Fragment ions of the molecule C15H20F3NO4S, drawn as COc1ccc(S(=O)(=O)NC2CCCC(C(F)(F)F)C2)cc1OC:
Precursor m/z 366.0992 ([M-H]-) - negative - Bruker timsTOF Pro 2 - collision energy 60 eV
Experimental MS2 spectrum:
68.9957 | 17 [CF3-]; 107.0133 | 42; 108.0218 | 66; 121.0295 | 30 [C7H5O2-]; 122.0246 | 50; 122.0372 | 49 [C7H6O2-]; 123.0092 | 42; 124.0162 | 47; 134.0376 | 100; 138.0327 | 23; 139.0395 | 25; 144.0632 | 45 [C7H8F2N-]; 160.0401 | 13; 164.0683 | 16 [C7H9F3N-]; 202.0241 | 21; 272.0897 | 26
CCS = 182.1
